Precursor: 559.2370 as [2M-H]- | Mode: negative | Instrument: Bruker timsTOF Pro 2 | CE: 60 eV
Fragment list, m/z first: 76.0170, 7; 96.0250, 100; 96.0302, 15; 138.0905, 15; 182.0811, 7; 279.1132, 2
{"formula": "C14H17FN2O3", "groups": "carboxylic acid; amide; pyridine; aryl fluoride", "smiles": "O=C(O)CC1CCCN(C(=O)c2ccncc2F)CC1", "name": "2-[1-(3-fluoropyridine-4-carbonyl)azepan-4-yl]acetic acid"}
